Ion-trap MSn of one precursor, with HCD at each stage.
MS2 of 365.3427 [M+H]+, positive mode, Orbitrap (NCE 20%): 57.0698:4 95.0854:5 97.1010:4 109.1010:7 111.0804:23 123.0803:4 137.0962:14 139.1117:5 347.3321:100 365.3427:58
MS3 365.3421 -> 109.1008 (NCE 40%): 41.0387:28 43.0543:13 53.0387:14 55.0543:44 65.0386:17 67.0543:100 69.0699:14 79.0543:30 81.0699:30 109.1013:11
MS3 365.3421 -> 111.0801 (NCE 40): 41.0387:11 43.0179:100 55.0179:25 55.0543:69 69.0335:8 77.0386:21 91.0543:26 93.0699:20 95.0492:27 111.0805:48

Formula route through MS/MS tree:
C24H45O2+ -(C16H32O2)-> C8H13+
C24H45O2+ -(C17H34O)-> C7H11O+
1. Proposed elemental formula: C24H44O2
2. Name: tCFA15
3. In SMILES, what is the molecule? CC1=C(CCCCCCCCCCCCCCCO)C(C)(C)CCC1=O
